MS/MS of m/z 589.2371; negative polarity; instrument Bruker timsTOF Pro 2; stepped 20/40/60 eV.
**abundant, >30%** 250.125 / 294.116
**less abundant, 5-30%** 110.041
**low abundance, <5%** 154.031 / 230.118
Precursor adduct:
[2M-H]-
Predicted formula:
C15H18FNO4
Annotate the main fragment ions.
250.125 C14H17FNO2-; 110.041 C6H5FN-
Which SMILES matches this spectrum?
c1(NC(=O)C(O)C2CCCCC2)ccc(F)c(C(=O)O)c1
What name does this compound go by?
5-(2-cyclohexyl-2-hydroxyacetamido)-2-fluorobenzoic acid
